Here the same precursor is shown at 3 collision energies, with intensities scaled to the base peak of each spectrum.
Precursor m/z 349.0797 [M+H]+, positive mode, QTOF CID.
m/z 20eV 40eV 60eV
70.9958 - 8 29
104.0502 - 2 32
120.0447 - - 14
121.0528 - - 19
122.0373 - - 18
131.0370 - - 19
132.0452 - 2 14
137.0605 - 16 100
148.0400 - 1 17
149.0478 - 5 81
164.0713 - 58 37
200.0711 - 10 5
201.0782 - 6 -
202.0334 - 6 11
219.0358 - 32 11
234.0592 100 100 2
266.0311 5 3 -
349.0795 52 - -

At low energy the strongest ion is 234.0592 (C12H12NO2S+), but at high energy 137.0605 (C8H9O2+) outgrows it.
Identify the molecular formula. C15H16N4O2S2
Annotated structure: COc1cccc(-c2nc(CSc3nnc(C)[nH]3)cs2)c1OC
